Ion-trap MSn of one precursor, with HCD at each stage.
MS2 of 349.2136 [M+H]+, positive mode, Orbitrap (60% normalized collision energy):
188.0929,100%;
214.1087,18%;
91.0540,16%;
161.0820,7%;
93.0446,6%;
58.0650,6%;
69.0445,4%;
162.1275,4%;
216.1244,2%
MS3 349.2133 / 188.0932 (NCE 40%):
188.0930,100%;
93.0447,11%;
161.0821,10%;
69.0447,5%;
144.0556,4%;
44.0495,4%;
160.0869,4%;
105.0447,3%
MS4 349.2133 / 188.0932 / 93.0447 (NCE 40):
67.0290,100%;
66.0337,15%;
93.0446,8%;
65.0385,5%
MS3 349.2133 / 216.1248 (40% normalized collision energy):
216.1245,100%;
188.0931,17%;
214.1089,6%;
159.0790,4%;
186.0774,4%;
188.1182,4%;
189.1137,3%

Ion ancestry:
C20H25N6+, minus C11H15N gives C9H10N5+
C20H25N6+, minus C9H11N gives C11H14N5+
Formula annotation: C20H24N6
Predicted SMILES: c1ccc(CCCN2CCN(c3cc(-n4cccn4)ncn3)CC2)cc1
